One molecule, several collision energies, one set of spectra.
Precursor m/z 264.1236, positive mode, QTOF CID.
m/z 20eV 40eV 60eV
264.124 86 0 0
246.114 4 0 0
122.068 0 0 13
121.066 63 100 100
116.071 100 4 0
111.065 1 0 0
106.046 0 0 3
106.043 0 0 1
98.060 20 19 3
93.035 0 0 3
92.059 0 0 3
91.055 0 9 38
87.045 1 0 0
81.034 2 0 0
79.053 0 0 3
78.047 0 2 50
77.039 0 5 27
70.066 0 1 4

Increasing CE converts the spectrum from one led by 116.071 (C5H10NO2+) to one led by 121.066 (C8H9O+).
- The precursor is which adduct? [M+H]+
- Which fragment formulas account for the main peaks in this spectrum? 121.066 C8H9O+; 116.071 C5H10NO2+; 98.060 C5H8NO+; 91.055 C7H7+; 78.047 C6H6+; 77.039 C6H5+
- What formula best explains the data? C14H17NO4
- What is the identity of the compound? 1-[2-(4-methoxyphenyl)acetyl]pyrrolidine-3-carboxylic acid
- Translate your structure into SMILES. N1(C(=O)Cc2ccc(OC)cc2)CCC(C(=O)O)C1
